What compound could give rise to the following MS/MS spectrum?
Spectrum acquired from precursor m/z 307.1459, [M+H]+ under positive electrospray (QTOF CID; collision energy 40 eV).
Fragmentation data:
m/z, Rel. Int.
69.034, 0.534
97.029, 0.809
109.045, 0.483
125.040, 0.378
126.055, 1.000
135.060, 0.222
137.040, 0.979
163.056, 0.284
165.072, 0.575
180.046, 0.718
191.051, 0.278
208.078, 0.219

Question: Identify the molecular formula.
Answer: C16H19FN2O3
Question: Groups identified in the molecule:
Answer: amide, benzene ring, pyrrolidine, aryl fluoride
Question: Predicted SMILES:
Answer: CNC(=O)C1(C(=O)N2CCC(Oc3cccc(F)c3)C2)CC1
Question: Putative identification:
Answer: 1-[3-(3-fluorophenoxy)pyrrolidine-1-carbonyl]-N-methylcyclopropane-1-carboxamide
